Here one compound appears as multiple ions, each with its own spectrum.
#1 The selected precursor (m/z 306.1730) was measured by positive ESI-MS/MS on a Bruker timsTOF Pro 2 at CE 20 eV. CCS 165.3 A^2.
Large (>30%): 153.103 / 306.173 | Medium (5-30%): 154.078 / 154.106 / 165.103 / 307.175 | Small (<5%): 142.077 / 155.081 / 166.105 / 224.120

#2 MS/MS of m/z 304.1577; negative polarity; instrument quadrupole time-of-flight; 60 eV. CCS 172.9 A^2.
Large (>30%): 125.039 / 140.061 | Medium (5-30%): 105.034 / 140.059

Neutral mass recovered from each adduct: 305.1657 from 306.1730 as [M+H]+; 305.1650 from 304.1577 as [M-H]-.
MolecularFormula:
C15H20FN5O
Give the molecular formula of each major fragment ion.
from the [M-H]- precursor, 140.061 C6H7FN3-
What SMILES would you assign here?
CCc1ncnc(NCC2CCOC2c2ccnn2C)c1F
Molecule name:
6-ethyl-5-fluoro-N-{[(2R,3S)-2-(1-methyl-1H-pyrazol-5-yl)oxolan-3-yl]methyl}pyrimidin-4-amine
